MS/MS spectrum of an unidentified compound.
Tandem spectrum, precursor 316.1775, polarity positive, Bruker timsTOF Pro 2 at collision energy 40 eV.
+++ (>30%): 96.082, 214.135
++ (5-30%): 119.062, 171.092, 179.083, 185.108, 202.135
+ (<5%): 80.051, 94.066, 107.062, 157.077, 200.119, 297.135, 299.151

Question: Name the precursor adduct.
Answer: [M+H]+
Question: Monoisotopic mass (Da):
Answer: 315.1695
Question: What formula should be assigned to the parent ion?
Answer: C16H22N5O2+
Question: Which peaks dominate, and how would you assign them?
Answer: 214.135 C13H16N3+; 185.108 C12H13N2+; 96.082 C6H10N+
Question: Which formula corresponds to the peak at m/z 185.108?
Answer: C12H13N2+
Question: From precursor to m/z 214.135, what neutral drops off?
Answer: C3H6N2O2
Question: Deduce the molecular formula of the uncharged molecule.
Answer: C16H21N5O2
Question: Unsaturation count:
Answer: 9
Question: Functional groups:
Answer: amide, tertiary amine, urea, benzene ring, piperidine, imidazole
Question: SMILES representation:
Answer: C1CC(c2nc3ccccc3[nH]2)CCN1CCC(=O)NC(N)=O
Question: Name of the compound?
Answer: {3-[4-(1H-1,3-benzodiazol-2-yl)piperidin-1-yl]propanoyl}urea
